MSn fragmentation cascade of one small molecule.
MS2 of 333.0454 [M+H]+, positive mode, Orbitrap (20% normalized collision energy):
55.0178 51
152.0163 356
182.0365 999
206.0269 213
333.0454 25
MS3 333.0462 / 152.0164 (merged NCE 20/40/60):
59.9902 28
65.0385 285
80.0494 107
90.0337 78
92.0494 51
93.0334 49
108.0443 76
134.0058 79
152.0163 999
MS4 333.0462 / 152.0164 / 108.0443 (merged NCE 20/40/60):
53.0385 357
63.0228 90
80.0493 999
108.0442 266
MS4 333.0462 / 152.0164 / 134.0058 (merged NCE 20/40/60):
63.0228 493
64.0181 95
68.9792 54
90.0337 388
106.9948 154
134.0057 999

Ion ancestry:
C16H14ClN2O2S+, minus C9H8ClNO gives C7H6NOS+, minus CS gives C6H6NO+
C16H14ClN2O2S+, minus C9H8ClNO gives C7H6NOS+, minus H2O gives C7H4NS+
1. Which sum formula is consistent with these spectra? C16H13ClN2O2S
2. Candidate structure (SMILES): O=C(CCSc1nc2ccccc2o1)Nc1ccccc1Cl
3. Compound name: 3-(1,3-benzoxazol-2-ylsulfanyl)-N-(2-chlorophenyl)propanamide
